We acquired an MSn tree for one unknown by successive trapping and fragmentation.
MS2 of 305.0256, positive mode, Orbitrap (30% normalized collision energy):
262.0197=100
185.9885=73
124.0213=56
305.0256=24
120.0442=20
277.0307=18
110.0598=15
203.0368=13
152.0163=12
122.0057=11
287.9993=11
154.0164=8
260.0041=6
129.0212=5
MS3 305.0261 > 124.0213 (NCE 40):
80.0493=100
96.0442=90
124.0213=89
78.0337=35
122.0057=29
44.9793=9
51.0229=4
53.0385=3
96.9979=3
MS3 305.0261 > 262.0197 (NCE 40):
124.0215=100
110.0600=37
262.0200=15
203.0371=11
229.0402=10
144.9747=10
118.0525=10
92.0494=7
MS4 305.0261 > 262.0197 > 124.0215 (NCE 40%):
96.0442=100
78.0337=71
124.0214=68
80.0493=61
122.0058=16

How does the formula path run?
C13H10ClN4OS+ -(C7H4ClN3O)-> C6H6NS+
C13H10ClN4OS+ -(CHNO)-> C12H9ClN3S+ -(C6H3ClN2)-> C6H6NS+
{"adduct": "[M+H]+", "formula": "C13H9ClN4OS", "smiles": "O=c1nc(SCc2ccccn2)nc2ccc(Cl)cn12"}
